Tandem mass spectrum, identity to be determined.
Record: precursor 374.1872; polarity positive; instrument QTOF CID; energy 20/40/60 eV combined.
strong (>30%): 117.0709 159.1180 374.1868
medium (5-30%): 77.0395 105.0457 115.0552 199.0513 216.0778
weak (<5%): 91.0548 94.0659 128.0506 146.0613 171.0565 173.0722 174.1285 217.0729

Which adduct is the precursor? [M+H]+
Mass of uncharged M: 373.1790
Elemental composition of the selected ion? C23H24N3O2+
Assigned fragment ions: 199.0513 C11H7N2O2+; 159.1180 C12H15+; 117.0709 C9H9+
Looking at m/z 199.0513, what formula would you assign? C11H7N2O2+
How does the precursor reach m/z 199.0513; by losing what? C12H17N
What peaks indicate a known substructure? 77.0395 = phenyl
Write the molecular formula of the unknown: C23H23N3O2
Count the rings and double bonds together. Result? 14
Which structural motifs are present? amide; benzene ring
SMILES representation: CC(C)c1ccc2c(c1)C(NC(=O)c1ccc(=O)n(-c3ccccc3)n1)CC2
